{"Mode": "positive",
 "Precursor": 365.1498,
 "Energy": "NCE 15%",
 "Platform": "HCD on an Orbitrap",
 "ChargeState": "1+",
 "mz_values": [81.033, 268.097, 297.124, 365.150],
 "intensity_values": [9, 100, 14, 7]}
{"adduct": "[M+H]+", "formula": "C21H20N2O4", "fragments": "297.124 C17H17N2O3+; 268.097 C16H14NO3+; 81.033 C5H5O+", "groups": "amide, methoxy, benzene ring, furan", "smiles": "COc1ccc(CC(=O)Nc2cccc(C(=O)NCc3ccco3)c2)cc1"}
